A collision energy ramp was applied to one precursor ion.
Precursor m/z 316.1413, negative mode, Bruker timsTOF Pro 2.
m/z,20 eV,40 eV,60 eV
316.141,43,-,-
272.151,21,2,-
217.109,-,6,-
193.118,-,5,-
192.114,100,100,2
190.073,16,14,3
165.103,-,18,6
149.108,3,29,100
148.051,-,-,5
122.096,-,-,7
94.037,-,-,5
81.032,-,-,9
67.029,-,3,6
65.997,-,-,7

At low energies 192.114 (C10H14N3O-) dominates the spectrum; 149.108 (C9H13N2-) does so at high energies.
adduct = [M-H]-
fragments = 272.151 C14H18N5O-; 192.114 C10H14N3O-; 190.073 C8H8N5O-; 165.103 C9H13N2O-; 149.108 C9H13N2-
formula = C15H19N5O3
smiles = O=C(O)Cn1ccc(NC(=O)c2cnn(C3CCCCC3)c2)n1
